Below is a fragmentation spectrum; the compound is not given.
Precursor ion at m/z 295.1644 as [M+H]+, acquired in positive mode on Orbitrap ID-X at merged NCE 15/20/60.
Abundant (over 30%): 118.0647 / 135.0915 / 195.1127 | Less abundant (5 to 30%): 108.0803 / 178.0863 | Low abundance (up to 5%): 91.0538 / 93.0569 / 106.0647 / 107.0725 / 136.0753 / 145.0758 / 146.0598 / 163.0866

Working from [M+H]+: M = 295.1644 - 1.0073 = 294.1571 Da.
The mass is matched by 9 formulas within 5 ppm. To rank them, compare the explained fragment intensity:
C15H22N2O4 -2.8 ppm, 100%
C16H23FN2S +1.8 ppm, 57%
C8H19FN8O3 +2.4 ppm, 53%
C9H23N6O3P +0.7 ppm, 51%
Result: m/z 195.1127 explained (C10H15N2O2+, C15H22N2O4); not explained (C16H23FN2S).
Note: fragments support C15H22N2O4 best. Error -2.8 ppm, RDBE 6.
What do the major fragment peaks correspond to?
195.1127 C10H15N2O2+, loss of a Boc group, as isobutene + CO2 (C5H8O2)
178.0863 C10H12NO2+, loss of C5H11NO2
136.0753 C8H10NO+, loss of C7H13NO3
135.0915 C8H11N2+, loss of C7H12O4
118.0647 C8H8N+, loss of C7H15NO4
108.0803 C7H10N+, loss of C8H13NO4
91.0538 C7H7+, loss of C8H16N2O4; benzyl/tropylium
Assigned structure Nc1cccc(CC(NC(=O)OC(C)(C)C)C(=O)OC)c1; molecular formula C15H22N2O4.
